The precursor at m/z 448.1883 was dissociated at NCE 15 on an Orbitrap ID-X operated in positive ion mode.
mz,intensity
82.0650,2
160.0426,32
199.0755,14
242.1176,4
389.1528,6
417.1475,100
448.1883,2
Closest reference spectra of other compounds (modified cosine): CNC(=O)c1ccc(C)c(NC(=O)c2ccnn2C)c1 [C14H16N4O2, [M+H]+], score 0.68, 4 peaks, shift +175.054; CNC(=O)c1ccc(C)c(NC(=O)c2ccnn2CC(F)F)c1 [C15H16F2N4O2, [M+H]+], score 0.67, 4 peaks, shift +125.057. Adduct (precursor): [M+H]+. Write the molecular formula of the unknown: C22H29N3O5S. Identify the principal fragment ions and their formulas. 417.1475 C21H25N2O5S+, 389.1528 C20H25N2O4S+, 242.1176 C15H16NO2+, 199.0755 C13H11O2+, 160.0426 C6H10NO2S+. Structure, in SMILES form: CCc1ccc(-c2ccc(C(=O)N(CC(=O)NC)CC3CCN(S(C)(=O)=O)C3)o2)cc1.
